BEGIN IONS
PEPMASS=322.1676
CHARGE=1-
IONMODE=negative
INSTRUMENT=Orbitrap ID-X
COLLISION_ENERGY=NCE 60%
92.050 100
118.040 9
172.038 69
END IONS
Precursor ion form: [M-H]-. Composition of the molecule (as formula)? C18H21N5O. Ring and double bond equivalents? 11. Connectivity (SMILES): c1ccc2nnc(C(CC(C)C)NC(=O)Nc3ccccc3)n2c1.
